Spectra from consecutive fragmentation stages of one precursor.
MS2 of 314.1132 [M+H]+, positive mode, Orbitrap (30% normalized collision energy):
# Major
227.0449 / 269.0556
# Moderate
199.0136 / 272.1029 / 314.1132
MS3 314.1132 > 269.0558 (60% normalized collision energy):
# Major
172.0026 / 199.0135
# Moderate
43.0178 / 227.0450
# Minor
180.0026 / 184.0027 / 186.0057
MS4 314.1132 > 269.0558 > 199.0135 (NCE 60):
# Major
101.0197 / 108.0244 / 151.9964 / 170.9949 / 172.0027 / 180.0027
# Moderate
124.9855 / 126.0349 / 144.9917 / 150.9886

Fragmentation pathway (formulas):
C14H18F2N3OS+ -(C2H7N)-> C12H11F2N2OS+ -(C4H6O)-> C8H5F2N2S+
1. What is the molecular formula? C14H17F2N3OS
2. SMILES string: CC(=O)N(CCCN(C)C)c1nc2c(F)cc(F)cc2s1
